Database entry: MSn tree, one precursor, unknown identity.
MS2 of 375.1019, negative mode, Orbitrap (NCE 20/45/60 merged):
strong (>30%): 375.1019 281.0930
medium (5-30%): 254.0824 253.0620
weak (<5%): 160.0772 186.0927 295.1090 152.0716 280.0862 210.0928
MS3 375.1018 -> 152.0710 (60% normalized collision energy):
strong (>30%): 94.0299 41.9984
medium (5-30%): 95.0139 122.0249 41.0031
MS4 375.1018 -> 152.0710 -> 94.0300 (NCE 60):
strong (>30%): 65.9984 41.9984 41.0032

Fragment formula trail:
C18H19N2O5S- -(C10H9NO3S)-> C8H10NO2- -(C3H6O)-> C5H4NO-
adduct: [M-H]-
formula: C18H20N2O5S
smiles: O(C)c1cc(NS(=O)(=O)c2ccc3c(c2)CCCC(=O)N3)cc(OC)c1
